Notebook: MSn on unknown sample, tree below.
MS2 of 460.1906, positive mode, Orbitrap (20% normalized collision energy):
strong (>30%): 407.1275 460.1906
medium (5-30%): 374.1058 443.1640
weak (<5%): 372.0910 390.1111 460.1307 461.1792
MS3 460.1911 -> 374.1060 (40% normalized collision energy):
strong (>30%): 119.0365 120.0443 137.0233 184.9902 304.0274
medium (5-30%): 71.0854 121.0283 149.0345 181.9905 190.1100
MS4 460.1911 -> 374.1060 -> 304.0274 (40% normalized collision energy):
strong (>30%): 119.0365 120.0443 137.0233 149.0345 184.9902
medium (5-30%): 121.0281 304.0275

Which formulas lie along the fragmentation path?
C23H30N3O5S+ -(C4H10N2)-> C19H20NO5S+ -(C5H10)-> C14H10NO5S+
adduct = [M+H]+
formula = C23H29N3O5S
name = 2-(isopentyloxy)-5-{[4-(1-pyrrolidinylcarbonyl)anilino]sulfonyl}benzamide
smiles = CC(C)CCOc1ccc(S(=O)(=O)Nc2ccc(C(=O)N3CCCC3)cc2)cc1C(N)=O
